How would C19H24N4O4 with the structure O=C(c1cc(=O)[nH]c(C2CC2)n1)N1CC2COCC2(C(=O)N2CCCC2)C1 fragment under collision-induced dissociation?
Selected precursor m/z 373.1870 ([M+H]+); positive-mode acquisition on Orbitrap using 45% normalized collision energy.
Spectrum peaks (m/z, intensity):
peak_mz | 67.0542 | 68.0494 | 72.0807 | 83.0490 | 84.0807 | 94.0651 | 95.0491 | 111.0440 | 112.0756 | 113.0596 | 135.0552 | 153.0658 | 181.0609 | 192.0767 | 193.1336 | 256.1080 | 258.1236 | 274.1189 | 302.1139 | 373.1867
I | 15 | 100 | 9 | 13 | 27 | 32 | 9 | 8 | 10 | 9 | 71 | 12 | 74 | 65 | 21 | 16 | 11 | 97 | 40 | 14
